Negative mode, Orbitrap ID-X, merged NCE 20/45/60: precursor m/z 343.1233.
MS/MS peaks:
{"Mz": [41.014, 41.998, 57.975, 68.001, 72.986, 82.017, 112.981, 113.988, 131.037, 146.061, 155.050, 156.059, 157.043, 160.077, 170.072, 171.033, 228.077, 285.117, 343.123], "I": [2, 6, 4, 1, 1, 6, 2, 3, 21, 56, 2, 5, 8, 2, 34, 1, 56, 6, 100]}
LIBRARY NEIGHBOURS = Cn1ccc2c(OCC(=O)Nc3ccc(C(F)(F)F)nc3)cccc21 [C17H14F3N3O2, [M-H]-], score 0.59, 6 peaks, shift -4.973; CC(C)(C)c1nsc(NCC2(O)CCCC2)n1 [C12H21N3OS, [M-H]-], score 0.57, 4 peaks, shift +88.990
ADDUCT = [M-H]-
CANDIDATE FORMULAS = C17H20N4O2S (-0.4 ppm), C17H26ClO3P (-0.7 ppm), C16H22ClFN2O3 (+0.8 ppm), C15H22FN2O4P (+1.3 ppm), C25H16N2 (-2.2 ppm); 33 CHNOPSFCl formulas within 5 ppm
FORMULA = C17H20N4O2S
FRAGMENTS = 285.117 C15H17N4S-; 156.059 C6H10N3S-; 146.061 C9H8NO-; 131.037 C8H5NO-; 41.998 CNO-
DIAGNOSTIC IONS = 41.998 = cyanate
GROUPS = amide, benzene ring, indole
SMILES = CC(C)Cc1nnc(NC(=O)COc2cccc3c2ccn3C)s1
